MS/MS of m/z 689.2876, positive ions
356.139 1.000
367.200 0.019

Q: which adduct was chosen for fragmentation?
[2M+Na]+
Give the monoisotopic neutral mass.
333.1489
Formula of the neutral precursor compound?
C17H20FN3O3
Which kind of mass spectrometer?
Bruker timsTOF Pro 2
Which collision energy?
20 eV
Collision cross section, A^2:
253.3
